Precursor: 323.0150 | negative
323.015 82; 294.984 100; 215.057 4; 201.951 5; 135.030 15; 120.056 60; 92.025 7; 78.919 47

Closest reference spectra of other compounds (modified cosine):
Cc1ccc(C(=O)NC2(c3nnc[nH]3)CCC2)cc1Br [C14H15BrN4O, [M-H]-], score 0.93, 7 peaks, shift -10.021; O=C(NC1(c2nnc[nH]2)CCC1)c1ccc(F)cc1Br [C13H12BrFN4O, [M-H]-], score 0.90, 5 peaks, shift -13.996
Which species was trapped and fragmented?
[M-H]-
State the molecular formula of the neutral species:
C12H13BrN4O2
What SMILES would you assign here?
Cc1cc(Br)oc1C(=O)NC1(c2nnc[nH]2)CCC1
MS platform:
Bruker timsTOF Pro 2
Collision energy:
stepped 20/40/60 eV
CCS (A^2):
232.5
